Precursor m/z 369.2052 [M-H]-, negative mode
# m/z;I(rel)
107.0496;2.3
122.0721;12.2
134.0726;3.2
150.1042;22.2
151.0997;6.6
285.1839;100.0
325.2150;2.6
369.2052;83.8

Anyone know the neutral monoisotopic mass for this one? 370.2117
Write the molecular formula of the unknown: C19H26N6O2
Main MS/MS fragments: 285.1839 C15H21N6-; 150.1042 C8H12N3-; 122.0721 C6H8N3-
What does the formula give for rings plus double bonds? 10
Structural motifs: carboxylic acid, piperidine, pyrimidine
Top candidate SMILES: CC(C)(C)c1cc(N2CCC(c3nncn3C3CC3)CC2)nc(C(=O)O)n1
Compound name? 4-tert-butyl-6-[4-(4-cyclopropyl-4H-1,2,4-triazol-3-yl)piperidin-1-yl]pyrimidine-2-carboxylic acid
Instrument: Bruker timsTOF Pro 2
CE: 20/40/60 eV combined
CCS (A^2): 196.0
